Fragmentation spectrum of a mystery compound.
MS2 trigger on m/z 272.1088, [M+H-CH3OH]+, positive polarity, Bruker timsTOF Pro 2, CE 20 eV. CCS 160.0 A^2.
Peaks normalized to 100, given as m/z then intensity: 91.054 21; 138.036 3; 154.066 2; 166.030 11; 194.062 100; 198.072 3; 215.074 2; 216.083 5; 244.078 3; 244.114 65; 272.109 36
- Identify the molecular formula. C17H18FNO3
- Candidate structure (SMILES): c1cc(OCC)c(NC(=O)C(OC)c2ccccc2)cc1F
